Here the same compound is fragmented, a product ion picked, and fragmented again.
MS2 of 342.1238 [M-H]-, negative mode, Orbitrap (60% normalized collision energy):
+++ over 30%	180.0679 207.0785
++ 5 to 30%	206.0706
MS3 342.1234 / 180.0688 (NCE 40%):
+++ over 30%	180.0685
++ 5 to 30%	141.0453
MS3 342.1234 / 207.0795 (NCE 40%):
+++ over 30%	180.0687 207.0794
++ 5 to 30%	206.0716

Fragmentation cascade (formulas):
C21H16N3O2-, minus C8H7O2 gives C13H9N3-
Identify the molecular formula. C21H17N3O2. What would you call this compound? 3-(1H-benzimidazol-2-yl)-N-(1,3-benzodioxol-5-ylmethyl)aniline. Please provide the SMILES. c1cc(NCc2ccc3c(c2)OCO3)cc(-c2nc3ccccc3[nH]2)c1.
